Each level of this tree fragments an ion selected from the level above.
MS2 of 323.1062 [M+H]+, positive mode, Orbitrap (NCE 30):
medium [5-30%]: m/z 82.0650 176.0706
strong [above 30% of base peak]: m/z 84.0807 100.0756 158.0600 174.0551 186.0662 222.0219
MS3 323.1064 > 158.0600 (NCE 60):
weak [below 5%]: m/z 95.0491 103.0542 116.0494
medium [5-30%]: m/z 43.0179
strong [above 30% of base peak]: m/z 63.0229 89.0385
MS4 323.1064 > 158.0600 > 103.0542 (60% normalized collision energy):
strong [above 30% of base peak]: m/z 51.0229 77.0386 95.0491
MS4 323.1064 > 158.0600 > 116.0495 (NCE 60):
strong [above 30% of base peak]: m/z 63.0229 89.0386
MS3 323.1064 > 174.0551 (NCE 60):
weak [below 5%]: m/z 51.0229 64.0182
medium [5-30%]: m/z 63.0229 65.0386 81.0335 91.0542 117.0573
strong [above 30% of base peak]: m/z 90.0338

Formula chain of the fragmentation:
C15H19N2O4S+ -(C5H11NO3S)-> C10H8NO+ -(C2HNO)-> C8H7+
C15H19N2O4S+ -(C5H11NO3S)-> C10H8NO+ -(C2H2O)-> C8H6N+
Neutral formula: C15H18N2O4S
Top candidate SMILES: Cc1nc(-c2ccc(S(=O)(=O)N3CCC(CO)C3)cc2)co1
